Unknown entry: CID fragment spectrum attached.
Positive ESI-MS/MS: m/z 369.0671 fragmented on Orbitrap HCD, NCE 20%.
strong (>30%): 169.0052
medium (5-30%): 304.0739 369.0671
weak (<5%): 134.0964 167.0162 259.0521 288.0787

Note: [M+H]+ assumed; M = 369.0671 - 1.0073 = 368.0598 Da.
Accurate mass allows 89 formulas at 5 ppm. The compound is C16H17ClN2O4S (+0.2 ppm, 9 rings plus double bonds).
Proposed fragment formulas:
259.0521 C15H12ClO2+, loss of CH6N2O2S
169.0052 C8H6ClO2+, loss of C8H12N2O2S
Structural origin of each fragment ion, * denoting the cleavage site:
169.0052 *C(=O)c1cc(Cl)ccc1OC
Correct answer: c1cc(CCNC(=O)c2cc(Cl)ccc2OC)ccc1S(N)(=O)=O with formula C16H17ClN2O4S
Structural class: Benzenesulfonamides
